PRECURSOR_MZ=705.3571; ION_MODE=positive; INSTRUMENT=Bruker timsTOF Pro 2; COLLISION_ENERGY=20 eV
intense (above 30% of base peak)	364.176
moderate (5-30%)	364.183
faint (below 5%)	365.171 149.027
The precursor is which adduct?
[2M+Na]+
If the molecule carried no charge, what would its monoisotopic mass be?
341.1852
Which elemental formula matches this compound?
C18H23N5O2
Main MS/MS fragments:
364.176 C18H23N5NaO2+
